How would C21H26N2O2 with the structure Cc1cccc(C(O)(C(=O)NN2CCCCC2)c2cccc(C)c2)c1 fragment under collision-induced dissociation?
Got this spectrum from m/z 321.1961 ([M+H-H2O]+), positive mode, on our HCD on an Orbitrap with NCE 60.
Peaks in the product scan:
**TALL [>30%]** 84.0804 99.0913 165.0697 180.0931 194.0961
**MEDIUM [5-30%]** 55.0540 56.0492 82.0648 179.0853 195.1165 208.1118 222.0910
